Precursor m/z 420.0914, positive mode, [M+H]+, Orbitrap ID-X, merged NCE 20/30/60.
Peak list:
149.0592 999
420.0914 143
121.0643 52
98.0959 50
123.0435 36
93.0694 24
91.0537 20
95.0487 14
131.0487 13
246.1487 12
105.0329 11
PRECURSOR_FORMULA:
C19H23BrN3O3+
Deduce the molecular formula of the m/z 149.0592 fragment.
C9H9O2+
Neutral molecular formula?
C19H22BrN3O3
Candidate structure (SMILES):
Brc1cnc(OCC2CCCN(Cc3ccc4c(c3)OCCO4)C2)nc1
